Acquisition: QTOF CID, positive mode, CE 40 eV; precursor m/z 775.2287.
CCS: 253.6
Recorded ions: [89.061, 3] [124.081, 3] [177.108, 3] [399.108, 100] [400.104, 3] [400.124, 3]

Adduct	[2M+Na]+
Formula	C17H20N4O4S
Groups	amide, sulfonamide, benzene ring
Smiles	CNS(=O)(=O)c1cc(C(=O)Nc2ccc3c(c2)CCN3C(C)=O)n(C)c1
